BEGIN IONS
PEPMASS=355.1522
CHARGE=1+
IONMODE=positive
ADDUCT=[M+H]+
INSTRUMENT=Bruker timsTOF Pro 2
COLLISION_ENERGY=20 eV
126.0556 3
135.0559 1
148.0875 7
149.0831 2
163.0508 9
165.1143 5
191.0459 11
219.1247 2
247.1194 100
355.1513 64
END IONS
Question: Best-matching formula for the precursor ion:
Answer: C17H19N6O3+
Question: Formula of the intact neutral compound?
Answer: C17H18N6O3
Question: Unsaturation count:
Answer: 12
Question: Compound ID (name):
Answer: 3-[3-(furan-3-yl)-1,2,4-oxadiazol-5-yl]-1-[4-(pyrazin-2-yl)piperazin-1-yl]propan-1-one
Question: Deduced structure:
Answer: N1(c2cnccn2)CCN(C(=O)CCc2nc(-c3ccoc3)no2)CC1
